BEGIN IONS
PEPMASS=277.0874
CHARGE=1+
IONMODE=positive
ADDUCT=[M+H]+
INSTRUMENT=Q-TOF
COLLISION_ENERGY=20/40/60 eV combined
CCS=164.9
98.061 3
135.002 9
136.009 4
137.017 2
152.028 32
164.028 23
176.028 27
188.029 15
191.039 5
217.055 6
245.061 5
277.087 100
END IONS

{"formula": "C11H12N6OS", "smiles": "c12ccsc1ncnc2NCc1nnc(COC)[nH]1"}
